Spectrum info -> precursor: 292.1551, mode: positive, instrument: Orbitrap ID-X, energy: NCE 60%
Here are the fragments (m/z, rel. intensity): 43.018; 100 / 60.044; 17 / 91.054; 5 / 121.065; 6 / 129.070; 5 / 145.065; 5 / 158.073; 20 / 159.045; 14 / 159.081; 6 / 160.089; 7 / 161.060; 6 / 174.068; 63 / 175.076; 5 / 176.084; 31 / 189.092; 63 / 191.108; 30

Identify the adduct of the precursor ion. [M+H]+
So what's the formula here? C16H21NO4
SMILES: COc1ccc(OC)c2c1CCC(NC(C)=O)(C(C)=O)C2
